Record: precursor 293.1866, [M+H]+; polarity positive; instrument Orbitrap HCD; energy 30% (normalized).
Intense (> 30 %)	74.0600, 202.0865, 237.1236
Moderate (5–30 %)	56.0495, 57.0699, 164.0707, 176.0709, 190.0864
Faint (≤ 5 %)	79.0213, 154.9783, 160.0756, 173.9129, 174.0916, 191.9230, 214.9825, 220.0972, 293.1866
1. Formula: C16H24N2O3
2. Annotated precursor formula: C16H25N2O3+
3. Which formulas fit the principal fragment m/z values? 237.1236 C12H17N2O3+; 202.0865 C12H12NO2+; 74.0600 C3H8NO+
4. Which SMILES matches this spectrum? CC(C)(C)NCC(O)COc1cccc2c1CCC(=O)N2
5. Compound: Carteolol
